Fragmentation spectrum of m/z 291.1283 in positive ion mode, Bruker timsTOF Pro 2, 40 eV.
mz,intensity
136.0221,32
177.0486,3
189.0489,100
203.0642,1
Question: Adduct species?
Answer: [M+H]+
Question: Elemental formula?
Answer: C14H18N4OS
Question: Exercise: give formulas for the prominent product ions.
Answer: 189.0489 C10H9N2S+
Question: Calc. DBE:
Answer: 8
Question: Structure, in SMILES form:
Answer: CN(C)CC(=O)NCCc1nc(-c2ccccn2)cs1
